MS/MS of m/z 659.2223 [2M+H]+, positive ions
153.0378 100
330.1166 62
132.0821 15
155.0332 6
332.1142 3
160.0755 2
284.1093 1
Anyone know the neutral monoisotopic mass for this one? 329.1086. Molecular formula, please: C18H19NO3S. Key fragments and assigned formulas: 330.1166 C18H20NO3S+, 153.0378 C8H9OS+, 132.0821 C9H10N+. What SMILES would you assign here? CCc1sc(C(=O)N2CCC(C(=O)O)c3ccccc32)cc1C. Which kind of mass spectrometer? Bruker timsTOF Pro 2. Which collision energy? 20/40/60 eV combined. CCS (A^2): 238.6.
